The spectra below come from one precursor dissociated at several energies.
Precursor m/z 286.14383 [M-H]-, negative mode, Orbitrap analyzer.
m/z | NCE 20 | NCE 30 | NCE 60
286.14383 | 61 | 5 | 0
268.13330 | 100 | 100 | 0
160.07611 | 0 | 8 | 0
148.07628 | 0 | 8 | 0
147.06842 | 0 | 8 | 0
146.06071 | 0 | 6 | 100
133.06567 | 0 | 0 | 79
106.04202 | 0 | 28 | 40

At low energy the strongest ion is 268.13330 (C17H18NO2-), but at high energy 146.06071 (C9H8NO-) outgrows it.
Major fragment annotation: 268.13330 C17H18NO2-; 146.06071 C9H8NO-; 133.06567 C9H9O-; 106.04202 C7H6O-
MolecularFormula: C17H21NO3
Into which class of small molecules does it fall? Benzenoids > Benzene and substituted derivatives > Phenethylamines
Structure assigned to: ritodrine
Canonical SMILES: c1(C(O)C(C)NCCc2ccc(O)cc2)ccc(O)cc1
